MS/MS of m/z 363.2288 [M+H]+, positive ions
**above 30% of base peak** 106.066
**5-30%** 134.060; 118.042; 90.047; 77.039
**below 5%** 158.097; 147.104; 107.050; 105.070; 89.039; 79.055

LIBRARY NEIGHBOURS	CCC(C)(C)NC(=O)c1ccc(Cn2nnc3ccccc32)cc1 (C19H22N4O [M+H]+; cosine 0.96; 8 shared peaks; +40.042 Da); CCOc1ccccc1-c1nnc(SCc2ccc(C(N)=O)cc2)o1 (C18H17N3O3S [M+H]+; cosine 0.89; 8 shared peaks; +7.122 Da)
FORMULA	C20H30N2O4
FRAGMENTS	118.042 C8H6O+; 106.066 C7H8N+; 90.047 C7H6+
DIAGNOSTIC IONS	77.039 = phenyl
RDBE	7
GROUPS	carboxylic acid, amide, tertiary amine, benzene ring, morpholine
SMILES	CC1CN(Cc2ccc(C(=O)NC(C)(C)CCC(=O)O)cc2)CC(C)O1
INSTRUMENT	Bruker timsTOF Pro 2
COLLISION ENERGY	60 eV
